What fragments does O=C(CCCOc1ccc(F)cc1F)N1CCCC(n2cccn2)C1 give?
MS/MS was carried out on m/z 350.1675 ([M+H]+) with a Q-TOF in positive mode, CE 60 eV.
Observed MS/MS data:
intense [>30%] | 84.0811 [C5H10N+]
moderate [5-30%] | 129.0150 [C6H3F2O+] 143.0304 [C7H5F2O+]
faint [<5%] | 69.0343 [C4H5O+] 82.0292 [C4H4NO+] 82.0655 [C5H8N+] 101.0202 [C5H3F2+] 110.0602 [C6H8NO+] 113.0202 [C6H3F2+] 115.0361 [C6H5F2+] 152.1071 [C9H14NO+]
Ion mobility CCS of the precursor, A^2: 173.2
